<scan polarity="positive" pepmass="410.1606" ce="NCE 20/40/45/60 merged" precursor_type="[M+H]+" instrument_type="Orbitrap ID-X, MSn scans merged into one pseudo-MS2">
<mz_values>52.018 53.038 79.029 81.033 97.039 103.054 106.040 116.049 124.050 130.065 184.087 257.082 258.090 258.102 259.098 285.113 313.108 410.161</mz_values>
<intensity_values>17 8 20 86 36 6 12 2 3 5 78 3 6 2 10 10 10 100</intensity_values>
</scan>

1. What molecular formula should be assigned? C24H19N5O2
2. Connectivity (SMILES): O=C(NCc1ccco1)c1cccc(Nc2c(-c3ccccc3)nc3cnccn23)c1
3. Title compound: N-[(FURAN-2-YL)METHYL]-3-({2-PHENYLIMIDAZO[1,2-A]PYRAZIN-3-YL}AMINO)BENZAMIDE
